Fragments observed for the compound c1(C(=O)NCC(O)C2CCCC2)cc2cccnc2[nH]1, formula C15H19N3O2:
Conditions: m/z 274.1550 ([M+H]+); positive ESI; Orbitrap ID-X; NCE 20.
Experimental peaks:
           m/z  интенсивность      отнесение
       95.0854              5         C7H11+
      112.1120             14        C7H14N+
      145.0398             11       C8H5N2O+
      162.0661             16       C8H8N3O+
      163.0501            100
      174.0663              9       C9H8N3O+
      256.1444             44     C15H18N3O+
      274.1552             63    C15H20N3O2+
